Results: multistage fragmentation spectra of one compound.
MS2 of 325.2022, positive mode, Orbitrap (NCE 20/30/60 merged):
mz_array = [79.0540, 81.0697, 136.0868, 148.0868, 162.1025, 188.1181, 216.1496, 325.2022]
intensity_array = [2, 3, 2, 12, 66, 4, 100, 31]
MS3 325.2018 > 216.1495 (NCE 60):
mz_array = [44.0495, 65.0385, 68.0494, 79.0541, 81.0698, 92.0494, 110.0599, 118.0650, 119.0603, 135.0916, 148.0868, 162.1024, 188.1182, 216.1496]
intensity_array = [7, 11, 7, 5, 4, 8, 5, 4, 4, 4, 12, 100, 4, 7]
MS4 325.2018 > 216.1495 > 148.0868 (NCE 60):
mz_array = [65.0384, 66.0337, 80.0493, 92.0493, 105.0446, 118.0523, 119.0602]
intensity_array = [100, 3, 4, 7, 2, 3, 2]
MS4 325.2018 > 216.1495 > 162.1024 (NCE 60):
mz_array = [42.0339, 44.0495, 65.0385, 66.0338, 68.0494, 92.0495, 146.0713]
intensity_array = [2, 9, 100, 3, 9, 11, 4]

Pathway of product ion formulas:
C19H25N4O+ -(C6H7NO)-> C13H18N3+ -(C5H8)-> C8H10N3+
C19H25N4O+ -(C6H7NO)-> C13H18N3+ -(C4H6)-> C9H12N3+
PRECURSOR_TYPE:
[M+H]+
Neutral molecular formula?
C19H24N4O
Structure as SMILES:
Cc1cccc(OCC2CCCN(c3cc(C4CC4)ncn3)C2)n1
